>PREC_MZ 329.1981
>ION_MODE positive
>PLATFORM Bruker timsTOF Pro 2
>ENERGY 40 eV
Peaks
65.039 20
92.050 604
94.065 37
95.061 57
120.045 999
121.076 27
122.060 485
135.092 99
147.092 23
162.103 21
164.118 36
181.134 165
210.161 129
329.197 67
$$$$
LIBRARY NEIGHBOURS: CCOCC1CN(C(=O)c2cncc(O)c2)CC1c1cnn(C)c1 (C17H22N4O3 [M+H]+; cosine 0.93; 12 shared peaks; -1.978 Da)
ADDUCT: [M+H]+
NEUTRAL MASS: 328.1899
FORMULA: C18H24N4O2
SMILES: n1(C)cc(C2CN(C(=O)c3cccnc3C)CC2COCC)cn1
NAME: 3-[(3S,4R)-3-(ethoxymethyl)-4-(1-methyl-1H-pyrazol-4-yl)pyrrolidine-1-carbonyl]-2-methylpyridine
